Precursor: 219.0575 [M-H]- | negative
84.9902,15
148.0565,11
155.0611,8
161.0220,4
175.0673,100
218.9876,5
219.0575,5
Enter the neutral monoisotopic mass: 220.0648
Proposed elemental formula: C11H9FN2O2
Losses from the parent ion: CO2 (carbon dioxide) to 175.0673
SMILES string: Cn1cc(-c2ccc(F)c(C(=O)O)c2)cn1
Instrument: Orbitrap ID-X
Collision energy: 20% (normalized)
